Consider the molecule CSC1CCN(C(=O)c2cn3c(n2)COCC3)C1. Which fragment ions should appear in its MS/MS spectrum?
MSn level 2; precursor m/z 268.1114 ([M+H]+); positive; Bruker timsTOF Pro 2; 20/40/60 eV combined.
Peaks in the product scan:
[
79.0292 4
101.0423 9
107.0243 25
151.0509 100
180.0778 6
220.1089 9
268.1120 37
]
